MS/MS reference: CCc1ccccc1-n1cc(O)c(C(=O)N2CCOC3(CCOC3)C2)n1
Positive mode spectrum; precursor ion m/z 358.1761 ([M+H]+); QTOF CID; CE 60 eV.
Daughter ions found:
[(215.082 1.00) (142.065 0.12) (132.082 0.98) (132.045 0.13) (131.071 0.16) (130.066 0.30) (119.073 0.39) (117.058 0.79) (115.055 0.25) (105.070 0.21) (103.055 0.09) (83.049 0.19) (77.038 0.09)]
Collision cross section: 178.4
